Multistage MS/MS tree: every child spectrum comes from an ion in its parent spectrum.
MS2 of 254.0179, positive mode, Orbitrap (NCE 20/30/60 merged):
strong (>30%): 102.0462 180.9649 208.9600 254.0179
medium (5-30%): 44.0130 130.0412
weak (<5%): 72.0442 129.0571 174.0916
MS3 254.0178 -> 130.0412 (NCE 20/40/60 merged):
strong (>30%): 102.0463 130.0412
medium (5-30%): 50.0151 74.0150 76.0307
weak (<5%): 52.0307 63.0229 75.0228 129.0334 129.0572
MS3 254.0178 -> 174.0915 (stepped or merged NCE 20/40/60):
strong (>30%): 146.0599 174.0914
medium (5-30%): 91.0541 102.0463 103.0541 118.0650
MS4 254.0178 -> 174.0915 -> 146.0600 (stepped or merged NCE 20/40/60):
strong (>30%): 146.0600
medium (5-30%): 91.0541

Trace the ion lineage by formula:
C11H13BrNO+ -(C2H7BrN)-> C9H6O+
C11H13BrNO+ -(BrH)-> C11H12NO+ -(C2H4)-> C9H8NO+
What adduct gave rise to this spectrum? [M+H]+. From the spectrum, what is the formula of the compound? C11H12BrNO. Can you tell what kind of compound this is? Phenylpropanoids and polyketides > Cinnamic acids and derivatives > Cinnamic acid amides. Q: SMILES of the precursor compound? CCNC(=O)C=Cc1cccc(Br)c1. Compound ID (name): Cinromide.
